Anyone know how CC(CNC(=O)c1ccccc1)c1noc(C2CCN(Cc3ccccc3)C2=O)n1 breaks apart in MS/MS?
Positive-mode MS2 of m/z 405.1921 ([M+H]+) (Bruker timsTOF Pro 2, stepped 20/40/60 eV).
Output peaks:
m/z=77.040, rel_int=23, assignment=C6H5+
m/z=91.055, rel_int=17, assignment=C7H7+
m/z=98.072, rel_int=13, assignment=C4H8N3+
m/z=105.034, rel_int=61, assignment=C7H5O+
m/z=124.040, rel_int=2
m/z=186.103, rel_int=3, assignment=C11H12N3+
m/z=202.087, rel_int=5
m/z=204.114, rel_int=100, assignment=C11H14N3O+
m/z=283.156, rel_int=5, assignment=C16H19N4O+
m/z=387.182, rel_int=5, assignment=C23H23N4O2+
m/z=405.193, rel_int=54, assignment=C23H25N4O3+
